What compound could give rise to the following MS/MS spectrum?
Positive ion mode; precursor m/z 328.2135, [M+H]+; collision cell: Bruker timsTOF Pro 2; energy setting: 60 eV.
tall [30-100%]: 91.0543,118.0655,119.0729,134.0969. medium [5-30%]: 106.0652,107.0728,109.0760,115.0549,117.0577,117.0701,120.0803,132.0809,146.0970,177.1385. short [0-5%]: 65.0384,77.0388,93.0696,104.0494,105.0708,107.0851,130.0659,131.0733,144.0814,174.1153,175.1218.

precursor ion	C18H26N5O+
fragments	134.0969 C9H12N+, 120.0803 C8H10N+, 119.0729 C8H9N+, 118.0655 C8H8N+, 91.0543 C7H7+
formula	C18H25N5O
smiles	Cc1ccccc1N1CCN(C(=O)NCCc2cnn(C)c2)CC1
name	N-[2-(1-methyl-1H-pyrazol-4-yl)ethyl]-4-(2-methylphenyl)piperazine-1-carboxamide
